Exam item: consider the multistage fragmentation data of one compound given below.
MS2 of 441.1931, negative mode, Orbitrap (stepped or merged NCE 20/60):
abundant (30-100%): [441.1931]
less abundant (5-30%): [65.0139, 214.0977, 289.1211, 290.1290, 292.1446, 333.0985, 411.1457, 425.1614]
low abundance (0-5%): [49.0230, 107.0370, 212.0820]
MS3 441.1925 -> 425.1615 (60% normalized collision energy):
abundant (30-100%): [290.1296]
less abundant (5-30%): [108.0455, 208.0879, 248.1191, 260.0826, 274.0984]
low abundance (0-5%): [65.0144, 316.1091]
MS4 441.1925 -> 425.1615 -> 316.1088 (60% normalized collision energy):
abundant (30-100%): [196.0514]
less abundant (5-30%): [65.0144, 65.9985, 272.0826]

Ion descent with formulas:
C26H25N4O3- -(CH4)-> C25H21N4O3- -(C6H7NO)-> C19H14N3O2-
ADDUCT	[M-H]-
FORMULA	C26H26N4O3
SMILES	COc1cccc(NC(=O)c2cnn3c2NC2=C(C(=O)CC(C)(C)C2)C3c2ccccc2)c1
